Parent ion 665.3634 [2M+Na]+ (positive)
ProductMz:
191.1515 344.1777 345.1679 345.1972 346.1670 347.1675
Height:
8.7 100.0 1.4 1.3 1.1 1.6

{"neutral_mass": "321.1875", "formula": "C17H27N3OS", "fragments": "344.1777 C17H27N3NaOS+; 191.1515 C10H20N2Na+", "groups": "tertiary amine; urea; piperidine; pyrrolidine; thiophene", "smiles": "O=C(NCCc1cccs1)N1CCC(CN2CCCC2)CC1", "instrument": "Bruker timsTOF Pro 2", "collision_energy": "stepped 20/40/60 eV", "ccs": "265.1"}
